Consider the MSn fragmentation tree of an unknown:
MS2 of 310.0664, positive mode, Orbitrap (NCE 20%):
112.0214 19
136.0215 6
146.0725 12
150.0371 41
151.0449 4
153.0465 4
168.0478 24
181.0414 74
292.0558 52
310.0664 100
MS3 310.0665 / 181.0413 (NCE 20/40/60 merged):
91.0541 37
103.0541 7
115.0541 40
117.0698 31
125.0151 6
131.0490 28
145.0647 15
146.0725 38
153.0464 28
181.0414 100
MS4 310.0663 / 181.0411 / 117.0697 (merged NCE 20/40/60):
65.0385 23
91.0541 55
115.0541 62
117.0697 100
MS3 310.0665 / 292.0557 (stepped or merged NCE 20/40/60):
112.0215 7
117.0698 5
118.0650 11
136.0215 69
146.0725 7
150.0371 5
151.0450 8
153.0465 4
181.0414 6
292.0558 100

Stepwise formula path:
C15H17ClNO2S+, minus C5H7NOS gives C10H10ClO+, minus CHClO gives C9H9+
C15H17ClNO2S+, minus H2O gives C15H15ClNOS+
Ionization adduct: [M+H]+
Candidate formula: C15H16ClNO2S
Structure, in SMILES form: Cc1cc(OCC(O)CSc2ccccn2)ccc1Cl
